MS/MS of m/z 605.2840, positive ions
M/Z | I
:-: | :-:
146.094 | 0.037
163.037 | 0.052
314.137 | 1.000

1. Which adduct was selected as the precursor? [2M+Na]+
2. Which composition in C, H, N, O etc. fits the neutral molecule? C16H21NO4
3. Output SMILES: Cc1cc(C(=O)N2C(C(=O)O)CC3CCCCC32)oc1C
4. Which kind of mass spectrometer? Bruker timsTOF Pro 2
5. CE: 40 eV
6. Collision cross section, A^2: 250.9
